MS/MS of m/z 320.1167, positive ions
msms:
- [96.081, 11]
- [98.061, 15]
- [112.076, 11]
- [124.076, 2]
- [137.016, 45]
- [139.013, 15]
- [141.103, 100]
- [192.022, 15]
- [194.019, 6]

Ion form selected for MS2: [M+H]+. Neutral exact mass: 319.1088. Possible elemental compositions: C12H19FN3O4P (-0.9 ppm), C16H18ClN3O2 (+2.1 ppm), C12H24Cl2FNO3 (-7.2 ppm); 55 CHNOPSFCl formulas within 10 ppm. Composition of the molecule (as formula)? C16H18ClN3O2. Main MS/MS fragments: 192.022 C10H7ClNO+, 141.103 C7H13N2O+, 98.061 C5H8NO+. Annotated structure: NC(=O)C1CCN(Cc2ncc(-c3ccc(Cl)cc3)o2)CC1. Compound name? 1-{[5-(4-chlorophenyl)-1,3-oxazol-2-yl]methyl}piperidine-4-carboxamide. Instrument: Bruker timsTOF Pro 2. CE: 40 eV. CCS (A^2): 180.2.
